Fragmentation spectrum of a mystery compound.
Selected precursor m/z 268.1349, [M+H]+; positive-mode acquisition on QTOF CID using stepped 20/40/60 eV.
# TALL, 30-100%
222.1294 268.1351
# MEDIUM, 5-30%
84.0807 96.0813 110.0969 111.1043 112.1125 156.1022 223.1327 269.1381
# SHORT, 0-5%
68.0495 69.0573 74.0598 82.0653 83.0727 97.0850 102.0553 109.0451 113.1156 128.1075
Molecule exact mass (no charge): 267.1271
Key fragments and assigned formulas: 222.1294 C13H17FNO+, 156.1022 C8H14NO2+, 112.1125 C7H14N+, 111.1043 C7H13N+, 96.0813 C6H10N+
Assign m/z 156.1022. C8H14NO2+
Based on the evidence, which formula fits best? C14H18FNO3
What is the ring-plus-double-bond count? 6
Annotation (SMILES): CC(C(=O)O)N1CCC(Oc2ccc(F)cc2)CC1
